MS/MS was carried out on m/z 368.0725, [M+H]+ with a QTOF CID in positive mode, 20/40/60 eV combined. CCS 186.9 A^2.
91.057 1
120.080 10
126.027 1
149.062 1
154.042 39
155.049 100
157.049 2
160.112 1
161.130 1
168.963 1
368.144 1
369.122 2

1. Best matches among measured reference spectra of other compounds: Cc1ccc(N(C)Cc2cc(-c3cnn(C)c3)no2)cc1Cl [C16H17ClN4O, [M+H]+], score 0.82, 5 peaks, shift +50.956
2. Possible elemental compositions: C17H18ClNO4S (+2.0 ppm), C11H14FN3O10 (-3.0 ppm), C8H17ClF3N7S2 (+6.7 ppm), C11H18Cl2F3N3O3 (-6.8 ppm); 138 CHNOPSFCl formulas within 10 ppm
3. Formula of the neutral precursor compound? C17H18ClNO4S
4. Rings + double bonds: 9
5. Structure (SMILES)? COC(=O)Cc1cccc(S(=O)(=O)N(C)c2ccc(C)c(Cl)c2)c1
